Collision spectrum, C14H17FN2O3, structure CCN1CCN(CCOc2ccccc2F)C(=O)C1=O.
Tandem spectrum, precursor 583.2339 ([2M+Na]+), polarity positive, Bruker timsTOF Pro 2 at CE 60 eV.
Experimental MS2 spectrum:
major (above 30% of base peak)	303.112 [C14H17FN2NaO3+]
moderate (5-30%)	191.080
minor (below 5%)	169.098
CCS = 242.9
